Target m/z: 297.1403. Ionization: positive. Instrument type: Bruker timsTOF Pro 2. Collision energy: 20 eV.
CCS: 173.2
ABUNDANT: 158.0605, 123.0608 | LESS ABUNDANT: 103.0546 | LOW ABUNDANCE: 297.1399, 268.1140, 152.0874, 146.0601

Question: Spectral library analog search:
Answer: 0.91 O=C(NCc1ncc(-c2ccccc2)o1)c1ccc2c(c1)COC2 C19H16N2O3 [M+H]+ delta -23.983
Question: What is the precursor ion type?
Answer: [M+H]+
Question: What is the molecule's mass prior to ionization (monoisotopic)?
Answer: 296.1325
Question: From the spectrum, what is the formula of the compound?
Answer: C18H17FN2O
Question: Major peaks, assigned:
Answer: 158.0605 C10H8NO+; 146.0601 C9H8NO+; 123.0608 C8H8F+; 103.0546 C8H7+
Question: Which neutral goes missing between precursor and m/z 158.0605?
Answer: C8H10FN
Question: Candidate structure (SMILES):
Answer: C(NCc1ncc(-c2ccccc2)o1)c1ccc(F)c(C)c1
